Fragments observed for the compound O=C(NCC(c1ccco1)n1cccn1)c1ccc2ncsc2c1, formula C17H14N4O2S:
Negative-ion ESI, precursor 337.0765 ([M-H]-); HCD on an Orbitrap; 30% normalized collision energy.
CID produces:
# M/Z;Rel. Int.
41.9980;6
67.0295;100
177.0118;19
269.0379;7
337.0758;6
